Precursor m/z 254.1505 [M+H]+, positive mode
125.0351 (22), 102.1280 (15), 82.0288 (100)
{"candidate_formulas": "C12H19N3O3 (+2.3 ppm), C10H21F2N3S (+3.2 ppm), C10H24NO4P (-4.2 ppm), C11H24ClNO3 (-4.9 ppm), C7H20ClN7O (+5.7 ppm); 9 CHNOPSFCl formulas within 10 ppm", "formula": "C12H19N3O3", "smiles": "CCCN(CCC)C(=O)Cn1ccc(=O)[nH]c1=O", "instrument": "Bruker timsTOF Pro 2", "collision_energy": "40 eV", "ccs": "158.2"}
